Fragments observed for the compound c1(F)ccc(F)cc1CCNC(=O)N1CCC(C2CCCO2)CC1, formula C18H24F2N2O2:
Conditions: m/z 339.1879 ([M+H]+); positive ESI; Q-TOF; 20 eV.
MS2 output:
**above 30% of base peak** 138.128 [C9H16N+] 156.139 [C9H18NO+] 182.118 [C10H16NO2+] 339.188 [C18H25F2N2O2+]
